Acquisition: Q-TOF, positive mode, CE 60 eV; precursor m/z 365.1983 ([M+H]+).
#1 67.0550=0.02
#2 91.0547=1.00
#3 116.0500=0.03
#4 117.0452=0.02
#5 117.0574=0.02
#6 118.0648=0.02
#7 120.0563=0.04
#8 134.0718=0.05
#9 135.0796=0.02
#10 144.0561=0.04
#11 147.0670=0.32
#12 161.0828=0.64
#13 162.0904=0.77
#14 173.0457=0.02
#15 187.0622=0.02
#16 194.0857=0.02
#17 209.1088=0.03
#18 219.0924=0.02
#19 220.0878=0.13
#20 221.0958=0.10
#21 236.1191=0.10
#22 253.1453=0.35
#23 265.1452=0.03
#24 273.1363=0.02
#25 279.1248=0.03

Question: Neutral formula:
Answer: C21H24N4O2
Question: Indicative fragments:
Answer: 91.0547 = benzyl/tropylium
Question: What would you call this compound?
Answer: N-{7-benzyl-5,6-dimethyl-7H-pyrrolo[2,3-d]pyrimidin-4-yl}oxane-3-carboxamide
Question: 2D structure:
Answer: n1(Cc2ccccc2)c(C)c(C)c2c(NC(=O)C3CCCOC3)ncnc21
